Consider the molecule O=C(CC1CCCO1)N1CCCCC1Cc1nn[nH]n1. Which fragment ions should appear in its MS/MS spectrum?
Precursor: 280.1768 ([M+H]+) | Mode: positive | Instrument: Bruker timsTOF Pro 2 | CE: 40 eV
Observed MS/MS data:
71.050:8[C4H7O+] 84.082:100[C5H10N+] 98.097:15[C6H12N+] 123.092:5 140.108:15[C8H14NO+] 140.119:59 141.118:5 168.125:20[C7H14N5+]
Ion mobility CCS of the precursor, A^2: 160.6
